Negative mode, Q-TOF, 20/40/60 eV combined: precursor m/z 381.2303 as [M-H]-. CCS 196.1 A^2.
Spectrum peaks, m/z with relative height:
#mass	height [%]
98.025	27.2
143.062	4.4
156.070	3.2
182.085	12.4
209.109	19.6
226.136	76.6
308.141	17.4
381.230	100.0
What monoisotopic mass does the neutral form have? 382.2369
Can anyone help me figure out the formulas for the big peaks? 308.141 C18H18N3O2-, 226.136 C14H16N3-, 209.109 C14H13N2-, 182.085 C12H10N2-, 156.070 C10H8N2-, 143.062 C9H7N2-, 98.025 C4H4NO2-
Give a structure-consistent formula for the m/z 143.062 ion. C9H7N2-
Chemical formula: C22H30N4O2
Equivalents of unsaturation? 10
Detected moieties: amide; benzene ring; piperidine; imidazole
Structure, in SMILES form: CCN(CC)C(=O)CCC(=O)N1CCCCC1c1nc(-c2ccccc2)c[nH]1
Proposed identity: N,N-diethyl-4-oxo-4-[2-(4-phenyl-1H-imidazol-2-yl)piperidin-1-yl]butanamide
